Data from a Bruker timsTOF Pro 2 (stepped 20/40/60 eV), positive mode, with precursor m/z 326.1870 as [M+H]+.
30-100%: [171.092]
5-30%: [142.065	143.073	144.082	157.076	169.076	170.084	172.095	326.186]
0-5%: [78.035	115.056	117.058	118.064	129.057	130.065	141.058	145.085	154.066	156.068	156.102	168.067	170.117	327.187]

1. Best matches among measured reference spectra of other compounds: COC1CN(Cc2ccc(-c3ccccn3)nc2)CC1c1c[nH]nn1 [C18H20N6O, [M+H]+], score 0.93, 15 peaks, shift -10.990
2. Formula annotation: C19H23N3O2
3. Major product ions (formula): 171.092 C11H11N2+, 170.084 C11H10N2+, 169.076 C11H9N2+, 157.076 C10H9N2+, 144.082 C10H10N+, 143.073 C10H9N+, 142.065 C10H8N+, 117.058 C8H7N+
4. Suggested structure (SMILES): O=C(O)CCC1CCN(Cc2ccc(-c3ccccn3)nc2)CC1
5. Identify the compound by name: 3-[1-({[2,2'-bipyridin]-5-yl}methyl)piperidin-4-yl]propanoic acid
